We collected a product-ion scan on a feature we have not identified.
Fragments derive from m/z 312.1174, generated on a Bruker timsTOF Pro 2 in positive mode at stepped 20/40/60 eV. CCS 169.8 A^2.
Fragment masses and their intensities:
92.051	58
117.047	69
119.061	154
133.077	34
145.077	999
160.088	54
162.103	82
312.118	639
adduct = [M+H]+
formula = C17H17N3OS
groups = amide; thioether; benzene ring; pyridine; imidazole
smiles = Cc1cccc2nc(CNC(=O)CSc3ccccc3)cn12
